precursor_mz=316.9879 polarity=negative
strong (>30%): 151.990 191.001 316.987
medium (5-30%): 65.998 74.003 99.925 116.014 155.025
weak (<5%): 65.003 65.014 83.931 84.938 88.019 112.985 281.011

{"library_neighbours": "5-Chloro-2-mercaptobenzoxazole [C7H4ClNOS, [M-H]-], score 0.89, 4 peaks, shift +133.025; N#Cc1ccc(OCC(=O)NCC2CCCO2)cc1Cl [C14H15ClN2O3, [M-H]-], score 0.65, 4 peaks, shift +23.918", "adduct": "[M-H]-", "candidate_formulas": "C8H5Cl2FN8O (+1.4 ppm), C15H8Cl2N2O2 (-3.5 ppm), C8H7ClN6O4S (+4.3 ppm); 51 CHNOPSFCl formulas within 5 ppm", "formula": "C15H8Cl2N2O2", "fragments": "151.990 C7H3ClNO-, 116.014 C7H2NO-", "rdbe": "12", "groups": "benzene ring; aryl chloride", "name": "5-chloro-2-[(5-chloro-1,3-benzoxazol-2-yl)methyl]-1,3-benzoxazole", "smiles": "Clc1ccc2oc(Cc3nc4cc(Cl)ccc4o3)nc2c1", "instrument": "Orbitrap ID-X, MSn scans merged into one pseudo-MS2", "collision_energy": "NCE 20/40/60 merged"}
